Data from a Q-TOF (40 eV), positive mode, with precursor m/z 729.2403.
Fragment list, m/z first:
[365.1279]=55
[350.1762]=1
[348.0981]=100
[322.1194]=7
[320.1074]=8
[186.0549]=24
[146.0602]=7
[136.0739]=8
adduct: [2M+H]+
formula: C19H16N4O4
fragments: 348.0981 C19H14N3O4+; 322.1194 C18H16N3O3+; 186.0549 C11H8NO2+; 146.0602 C9H8NO+
rdbe: 14
groups: amide; urea; benzene ring
smiles: NC(=O)Nc1cccc(NC(=O)c2cc(-c3ccc4c(c3)CCO4)no2)c1
